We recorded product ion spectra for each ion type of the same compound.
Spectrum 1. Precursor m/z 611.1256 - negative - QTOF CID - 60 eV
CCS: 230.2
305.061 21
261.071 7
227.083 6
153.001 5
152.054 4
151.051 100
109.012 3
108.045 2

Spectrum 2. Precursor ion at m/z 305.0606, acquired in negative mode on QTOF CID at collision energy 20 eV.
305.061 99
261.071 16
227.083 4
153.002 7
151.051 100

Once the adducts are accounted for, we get 306.0664 from 611.1256 as [2M-H]-; 306.0679 from 305.0606 as [M-H]-.
1. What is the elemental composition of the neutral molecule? C14H14N2O4S
2. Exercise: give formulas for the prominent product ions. from the [M-H]- precursor, 261.071 C13H13N2O2S-, 153.002 C7H5O2S-, 151.051 C7H7N2O2-
3. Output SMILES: Cn1cc(C(=O)NC(CC(=O)O)c2cccs2)ccc1=O
